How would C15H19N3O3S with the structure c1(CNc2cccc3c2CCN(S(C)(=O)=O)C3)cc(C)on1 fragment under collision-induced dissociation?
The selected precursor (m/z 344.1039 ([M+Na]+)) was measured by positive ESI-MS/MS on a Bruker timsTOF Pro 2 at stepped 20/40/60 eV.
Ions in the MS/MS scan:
344.1057,100 261.0670,89 159.0920,40 131.0889,35 261.0600,27 84.0832,25 238.0754,6
CCS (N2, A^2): 171.6
